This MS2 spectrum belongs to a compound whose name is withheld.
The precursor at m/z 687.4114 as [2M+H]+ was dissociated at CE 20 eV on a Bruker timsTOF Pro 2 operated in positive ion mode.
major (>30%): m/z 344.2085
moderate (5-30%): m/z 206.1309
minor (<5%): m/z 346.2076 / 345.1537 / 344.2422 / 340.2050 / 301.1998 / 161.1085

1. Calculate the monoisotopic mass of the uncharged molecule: 343.2008
2. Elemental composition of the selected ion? C36H51N10O4+
3. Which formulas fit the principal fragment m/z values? 344.2085 C18H26N5O2+
4. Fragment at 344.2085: C18H26N5O2+
5. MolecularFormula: C18H25N5O2
6. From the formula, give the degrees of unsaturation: 9
7. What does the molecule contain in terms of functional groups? urea, piperidine, pyrazole
8. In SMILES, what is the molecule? CCn1cc(C2CCN(C(=O)Nc3c(C)noc3C3CC3)CC2)cn1
9. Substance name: N-(5-cyclopropyl-3-methyl-1,2-oxazol-4-yl)-4-(1-ethyl-1H-pyrazol-4-yl)piperidine-1-carboxamide
